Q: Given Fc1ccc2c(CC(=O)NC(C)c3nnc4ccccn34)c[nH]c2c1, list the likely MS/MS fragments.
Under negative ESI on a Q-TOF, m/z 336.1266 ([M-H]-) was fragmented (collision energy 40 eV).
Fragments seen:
30-100%: 148.0571 [C9H7FN-], 118.0414 [C6H4N3-], 146.0412 [C9H5FN-] | 5-30%: 172.0377 [C8H4N4O-], 91.0306, 187.0613 [C9H7N4O-], 217.0788 [C12H10FN2O-], 126.0346 [C9H4N-] | 0-5%: 134.0390
